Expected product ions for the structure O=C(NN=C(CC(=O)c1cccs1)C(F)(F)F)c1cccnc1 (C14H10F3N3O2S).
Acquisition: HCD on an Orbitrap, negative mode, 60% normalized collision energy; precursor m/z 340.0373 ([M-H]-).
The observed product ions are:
mass/charge | 41.9982 | 56.9801 | 65.9982 | 68.9954 | 82.9957 | 103.0298 | 107.9910 | 118.9957 | 145.9828 | 146.9906 | 148.9862 | 150.0017 | 164.0313 | 168.9924 | 212.0434 | 217.0046
intensity | 14 | 14 | 9 | 12 | 32 | 100 | 9 | 9 | 8 | 13 | 5 | 13 | 4 | 11 | 7 | 20
